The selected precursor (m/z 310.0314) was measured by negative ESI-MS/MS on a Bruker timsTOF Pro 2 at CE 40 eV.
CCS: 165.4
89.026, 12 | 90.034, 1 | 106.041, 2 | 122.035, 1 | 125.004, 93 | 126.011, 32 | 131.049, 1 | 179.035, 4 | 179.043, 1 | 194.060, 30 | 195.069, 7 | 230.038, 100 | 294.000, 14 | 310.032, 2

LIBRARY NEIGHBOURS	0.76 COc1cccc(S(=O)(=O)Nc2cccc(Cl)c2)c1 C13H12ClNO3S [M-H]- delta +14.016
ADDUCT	[M-H]-
NEUTRAL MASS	311.0383
CANDIDATE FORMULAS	C12H8ClF2N5O (+0.4 ppm), C14H14ClNO3S (+1.2 ppm), C9H15Cl2N5OS (+4.0 ppm); 75 CHNOPSFCl formulas within 10 ppm
FORMULA	C14H14ClNO3S
FRAGMENTS	294.000 C13H9ClNO3S-; 126.011 C6H5ClN-
RDBE	8
SMILES	COc1ccc(C)cc1S(=O)(=O)Nc1ccccc1Cl
